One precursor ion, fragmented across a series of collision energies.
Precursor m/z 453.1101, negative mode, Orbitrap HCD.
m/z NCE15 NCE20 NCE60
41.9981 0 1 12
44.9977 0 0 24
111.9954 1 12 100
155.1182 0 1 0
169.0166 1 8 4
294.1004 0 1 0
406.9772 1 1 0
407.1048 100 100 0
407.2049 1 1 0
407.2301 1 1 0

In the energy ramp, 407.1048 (C19H21Cl2N4O2-) starts as the base peak and 111.9954 (C5H3ClN-) ends as it.
- Adduct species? [M+HCOO]-
- Candidate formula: C19H22Cl2N4O2
- Enter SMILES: CC(C)CC(CN(C)C(=O)c1ccncc1Cl)NC(=O)c1ccncc1Cl
